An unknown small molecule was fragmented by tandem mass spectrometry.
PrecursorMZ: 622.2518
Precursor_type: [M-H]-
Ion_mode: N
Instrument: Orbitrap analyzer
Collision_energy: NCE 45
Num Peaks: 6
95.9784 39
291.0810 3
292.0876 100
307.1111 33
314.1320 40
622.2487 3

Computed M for [M-H]-: 622.2518 + 1.0073 = 623.2591
Within 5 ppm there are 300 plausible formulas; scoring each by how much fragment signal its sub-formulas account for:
C33H34FN9OS 0.0 ppm, 100%
C26H42N9O3PS2 +0.2 ppm, 100%
C34H39ClF5NO2 +0.2 ppm, 100%
C32H41N5O4S2 -1.5 ppm, 100%
Parsimony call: C32H41N5O4S2 (-1.5 ppm, RDBE 15) beats C33H34FN9OS, which covers the fragments equally but needs more heteroatom kinds.
Annotated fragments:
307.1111 C15H19N2O3S-, loss of C17H21N3OS
291.0810 C14H15N2O3S-, loss of C18H25N3OS
95.9784 C3N2S-, loss of C29H40N3O4S
What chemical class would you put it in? Toluenes
Everything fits COc1cc(C)c(Sc2cnc(NC(=O)c3ccc(CNC(C)C(C)(C)C)cc3)s2)cc1C(=O)N1CCN(C(C)=O)CC1, a C32H41N5O4S2 molecule.
